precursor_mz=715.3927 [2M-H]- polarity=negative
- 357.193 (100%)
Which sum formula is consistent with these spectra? C19H26N4O3. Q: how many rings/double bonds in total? 9. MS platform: Bruker timsTOF Pro 2. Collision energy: 20/40/60 eV combined. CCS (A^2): 260.7.
